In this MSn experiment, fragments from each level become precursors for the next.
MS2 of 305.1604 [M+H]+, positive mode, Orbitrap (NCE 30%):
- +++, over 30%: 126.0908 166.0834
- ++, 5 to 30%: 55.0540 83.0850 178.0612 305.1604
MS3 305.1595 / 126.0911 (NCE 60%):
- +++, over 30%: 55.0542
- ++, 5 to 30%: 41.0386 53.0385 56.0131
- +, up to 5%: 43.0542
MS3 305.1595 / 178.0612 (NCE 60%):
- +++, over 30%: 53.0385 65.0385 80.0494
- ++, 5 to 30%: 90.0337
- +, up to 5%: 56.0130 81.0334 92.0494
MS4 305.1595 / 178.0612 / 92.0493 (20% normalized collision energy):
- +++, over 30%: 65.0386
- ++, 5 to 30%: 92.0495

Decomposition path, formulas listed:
C15H21N4O3+, minus C8H9N3O2 gives C7H12NO+
C15H21N4O3+, minus C7H13NO gives C8H8N3O2+, minus C2H2N2O2 gives C6H6N+
Formula: C15H20N4O3
Smiles: CC1CCN(C(=O)C(=O)N2CCc3c(nc[nH]c3=O)C2)CC1
